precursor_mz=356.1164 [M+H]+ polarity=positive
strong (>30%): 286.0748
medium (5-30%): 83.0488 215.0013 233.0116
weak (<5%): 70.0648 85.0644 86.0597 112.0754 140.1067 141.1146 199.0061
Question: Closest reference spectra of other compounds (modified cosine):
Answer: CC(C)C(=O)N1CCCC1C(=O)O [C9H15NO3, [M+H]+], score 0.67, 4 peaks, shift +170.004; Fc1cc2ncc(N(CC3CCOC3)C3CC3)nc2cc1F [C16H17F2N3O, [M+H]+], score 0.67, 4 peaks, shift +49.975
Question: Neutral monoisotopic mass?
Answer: 355.1090
Question: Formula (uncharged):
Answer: C16H21NO6S
Question: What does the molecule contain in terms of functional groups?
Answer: carboxylic acid; methoxy; sulfonamide; benzene ring
Question: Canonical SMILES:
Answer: C(C1CCOC1)N(C1CC1)S(=O)(=O)c1ccc(C(=O)O)cc1OC
Question: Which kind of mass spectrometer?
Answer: Orbitrap ID-X
Question: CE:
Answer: NCE 15%
